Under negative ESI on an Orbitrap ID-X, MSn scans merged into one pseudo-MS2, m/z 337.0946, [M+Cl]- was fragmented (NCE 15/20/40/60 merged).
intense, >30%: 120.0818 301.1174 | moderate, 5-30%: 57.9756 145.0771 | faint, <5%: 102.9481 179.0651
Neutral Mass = 302.1253
Precursor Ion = C17H19ClFN2S-
Fragments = 301.1174 C17H18FN2S-; 179.0651 C9H11N2S-; 120.0818 C8H10N-; 57.9756 CNS-
Neutral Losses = ClH (hydrogen chloride) to 301.1174
Formula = C17H19FN2S
Rdbe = 9
Groups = aniline nitrogen, benzene ring, aryl fluoride
Smiles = Cc1ccc(C)c(NC(=S)NCCc2ccc(F)cc2)c1
